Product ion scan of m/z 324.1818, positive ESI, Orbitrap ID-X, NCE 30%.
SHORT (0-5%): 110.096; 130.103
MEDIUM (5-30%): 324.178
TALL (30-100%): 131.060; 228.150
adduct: [M+H]+
neutral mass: 323.1746
formula: C18H21N5O
precursor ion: C18H22N5O+
fragments: 228.150 C14H18N3+, 131.060 C8H7N2+, 110.096 C7H12N+
smiles: c1ccn2cc(CN3CCC(COc4cnccn4)CC3)nc2c1
